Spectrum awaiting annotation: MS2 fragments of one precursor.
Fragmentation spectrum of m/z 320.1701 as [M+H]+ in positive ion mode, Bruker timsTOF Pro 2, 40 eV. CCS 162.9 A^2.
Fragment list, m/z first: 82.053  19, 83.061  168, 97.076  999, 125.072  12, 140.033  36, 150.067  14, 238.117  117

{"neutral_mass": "319.1620", "precursor_ion": "C13H21F3N5O+", "fragments": "238.117 C9H15F3N3O+, 140.033 C4H5F3NO+, 97.076 C5H9N2+, 83.061 C4H7N2+", "formula": "C13H20F3N5O", "rdbe": "5", "groups": "tertiary amine, urea, piperazine, imidazole, trifluoromethyl", "smiles": "C1(c2nccn2C)CN(C(=O)N(C)CC(F)(F)F)CCN1C"}
